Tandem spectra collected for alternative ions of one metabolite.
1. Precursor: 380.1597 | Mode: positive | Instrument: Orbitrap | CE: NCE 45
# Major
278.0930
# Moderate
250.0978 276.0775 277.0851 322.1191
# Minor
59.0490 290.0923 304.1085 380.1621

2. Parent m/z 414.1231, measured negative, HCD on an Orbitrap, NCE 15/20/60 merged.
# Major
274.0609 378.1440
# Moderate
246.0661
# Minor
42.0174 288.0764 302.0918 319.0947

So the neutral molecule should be 379.1524 from 380.1597 as [M+H]+, 379.1537 from 414.1231 as [M+Cl]-.
What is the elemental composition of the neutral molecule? C21H21N3O4. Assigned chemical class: Benzodiazines. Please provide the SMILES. n1cnc(Nc2cccc(C#C)c2)c2cc(OCCO)c(OCCOC)cc12.
